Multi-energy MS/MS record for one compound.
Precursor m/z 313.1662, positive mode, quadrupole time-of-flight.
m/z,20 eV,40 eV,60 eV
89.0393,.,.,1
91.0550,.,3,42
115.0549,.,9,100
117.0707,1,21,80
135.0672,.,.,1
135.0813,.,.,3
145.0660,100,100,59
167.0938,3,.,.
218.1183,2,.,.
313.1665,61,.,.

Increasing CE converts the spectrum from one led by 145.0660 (C10H9O+) to one led by 115.0549 (C9H7+).
{"adduct": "[M+H]+", "fragments": "145.0660 C10H9O+, 117.0707 C9H9+, 115.0549 C9H7+, 91.0550 C7H7+", "formula": "C17H20N4O2", "smiles": "O=C(c1ccc2c(c1)CCC2)N1CC(OC)CC1c1ncn[nH]1", "name": "5-[(2S,4R)-1-(2,3-dihydro-1H-indene-5-carbonyl)-4-methoxypyrrolidin-2-yl]-1H-1,2,4-triazole"}
